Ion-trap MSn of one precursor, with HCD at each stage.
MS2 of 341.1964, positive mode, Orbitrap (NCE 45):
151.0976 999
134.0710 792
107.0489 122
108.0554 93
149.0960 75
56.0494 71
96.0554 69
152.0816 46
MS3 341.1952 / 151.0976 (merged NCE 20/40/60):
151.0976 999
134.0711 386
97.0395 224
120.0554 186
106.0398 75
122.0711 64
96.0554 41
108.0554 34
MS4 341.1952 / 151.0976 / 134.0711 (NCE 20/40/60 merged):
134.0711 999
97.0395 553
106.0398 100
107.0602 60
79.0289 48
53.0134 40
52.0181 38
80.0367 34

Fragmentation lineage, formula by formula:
C19H25N4O2+, minus C12H14O2 gives C7H11N4+, minus H3N gives C7H8N3+
1. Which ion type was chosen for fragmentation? [M+H]+
2. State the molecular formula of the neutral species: C19H24N4O2
3. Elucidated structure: CCCOc1ccc(CCC(=O)N2CC(Nc3ncccn3)C2)cc1
